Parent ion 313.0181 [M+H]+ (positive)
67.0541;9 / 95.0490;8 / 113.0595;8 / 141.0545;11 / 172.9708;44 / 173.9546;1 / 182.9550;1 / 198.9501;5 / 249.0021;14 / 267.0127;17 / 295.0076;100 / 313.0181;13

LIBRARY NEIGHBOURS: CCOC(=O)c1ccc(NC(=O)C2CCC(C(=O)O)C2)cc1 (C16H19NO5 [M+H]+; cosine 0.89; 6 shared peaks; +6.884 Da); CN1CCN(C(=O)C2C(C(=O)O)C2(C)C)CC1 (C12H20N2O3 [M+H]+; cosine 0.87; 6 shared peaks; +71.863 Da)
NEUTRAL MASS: 312.0110
FORMULA: C12H13BrN2O3
SMILES: O=C(O)C1CCC(C(=O)Nc2ccc(Br)cn2)C1
INSTRUMENT: Orbitrap ID-X
COLLISION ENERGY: NCE 30%
